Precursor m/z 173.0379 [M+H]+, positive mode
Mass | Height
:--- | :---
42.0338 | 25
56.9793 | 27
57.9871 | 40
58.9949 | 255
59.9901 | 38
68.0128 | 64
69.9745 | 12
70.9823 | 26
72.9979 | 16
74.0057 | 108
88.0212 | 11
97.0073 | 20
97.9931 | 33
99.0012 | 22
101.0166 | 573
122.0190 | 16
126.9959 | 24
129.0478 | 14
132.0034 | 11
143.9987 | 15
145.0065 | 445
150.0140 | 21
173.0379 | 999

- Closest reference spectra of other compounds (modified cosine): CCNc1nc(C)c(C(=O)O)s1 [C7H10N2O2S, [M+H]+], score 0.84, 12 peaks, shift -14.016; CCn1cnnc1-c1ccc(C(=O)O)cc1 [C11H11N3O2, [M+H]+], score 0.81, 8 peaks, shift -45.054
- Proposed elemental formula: C6H8N2O2S
- What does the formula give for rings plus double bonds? 4
- functional_groups: carboxylic acid; thiazole
- Structure, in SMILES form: CCNc1ncc(C(=O)O)s1
- Instrument: Orbitrap ID-X, MSn scans merged into one pseudo-MS2
- CE: stepped or merged NCE 20/40/45/60
